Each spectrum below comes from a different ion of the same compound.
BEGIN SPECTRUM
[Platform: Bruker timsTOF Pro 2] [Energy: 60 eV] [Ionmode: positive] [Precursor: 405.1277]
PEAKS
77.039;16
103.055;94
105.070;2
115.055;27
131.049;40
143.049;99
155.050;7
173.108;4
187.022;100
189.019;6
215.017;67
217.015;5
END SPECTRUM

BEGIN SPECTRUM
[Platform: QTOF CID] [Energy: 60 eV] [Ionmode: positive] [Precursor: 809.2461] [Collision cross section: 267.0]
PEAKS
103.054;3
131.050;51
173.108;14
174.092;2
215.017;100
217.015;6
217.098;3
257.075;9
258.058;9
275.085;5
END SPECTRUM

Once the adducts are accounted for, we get 404.1204 from 405.1277 as [M+H]+; 404.1194 from 809.2461 as [2M+H]+.
Top-ranked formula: C23H20N2O3S. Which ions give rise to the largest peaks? from the [M+H]+ precursor, 215.017 C12H7O2S+, 187.022 C11H7OS+, 143.049 C10H7O+, 131.049 C9H7O+, 103.055 C8H7+. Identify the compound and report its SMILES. O=C1CC(c2ccccc2)N(C(=O)c2cc3c(s2)-c2ccccc2OC3)CCN1.
